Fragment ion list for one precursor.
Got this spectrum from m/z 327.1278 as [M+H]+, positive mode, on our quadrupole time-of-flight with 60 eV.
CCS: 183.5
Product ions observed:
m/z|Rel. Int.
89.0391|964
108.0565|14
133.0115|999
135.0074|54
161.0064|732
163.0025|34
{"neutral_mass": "326.1201", "fragments": "161.0064 C9H5OS+; 133.0115 C8H5S+", "formula": "C17H18N4OS", "rdbe": "11", "smiles": "Cn1cc(N2CCN(C(=O)c3cc4ccccc4s3)CC2)cn1"}
